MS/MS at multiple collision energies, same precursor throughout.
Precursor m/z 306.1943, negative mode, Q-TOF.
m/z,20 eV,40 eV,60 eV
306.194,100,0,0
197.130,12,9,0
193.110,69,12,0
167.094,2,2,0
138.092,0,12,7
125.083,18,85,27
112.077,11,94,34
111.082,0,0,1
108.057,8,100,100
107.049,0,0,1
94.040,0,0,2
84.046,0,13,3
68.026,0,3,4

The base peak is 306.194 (C15H24N5O2-) when the collision energy is low and 108.057 (C5H6N3-) when it is high.
Adduct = [M-H]-
Fragments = 197.130 C10H17N2O2-, 193.110 C9H13N4O-, 138.092 C8H12NO-, 125.083 C5H9N4-, 112.077 C6H10NO-, 108.057 C5H6N3-, 84.046 C4H6NO-
Formula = C15H25N5O2
Smiles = C(C(=O)NC(CC)c1nnc[nH]1)C(C)NC(=O)C1CCCC1
